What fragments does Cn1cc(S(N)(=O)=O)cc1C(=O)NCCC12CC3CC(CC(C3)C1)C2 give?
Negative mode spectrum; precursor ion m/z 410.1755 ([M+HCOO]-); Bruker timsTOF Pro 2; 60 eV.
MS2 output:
159.0235:100%,77.9656:23%,80.0508:7%,78.9733:4%,95.0615:3%,79.9819:2%
Collision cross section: 200.3
